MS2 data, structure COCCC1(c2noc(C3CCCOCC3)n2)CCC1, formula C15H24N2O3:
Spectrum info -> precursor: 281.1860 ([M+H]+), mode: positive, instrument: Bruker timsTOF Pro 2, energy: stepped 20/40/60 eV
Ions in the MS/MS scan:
79.055 20 C6H7+
81.070 37 C6H9+
123.092 34 C7H11N2+
127.078 12
155.118 39 C8H15N2O+
221.129 20 C12H17N2O2+
249.160 100 C14H21N2O2+
281.186 36 C15H25N2O3+
